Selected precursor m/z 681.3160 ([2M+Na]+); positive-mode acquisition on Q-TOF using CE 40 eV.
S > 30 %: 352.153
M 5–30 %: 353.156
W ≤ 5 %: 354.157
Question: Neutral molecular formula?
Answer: C19H23NO4
Question: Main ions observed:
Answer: 352.153 C19H23NNaO4+
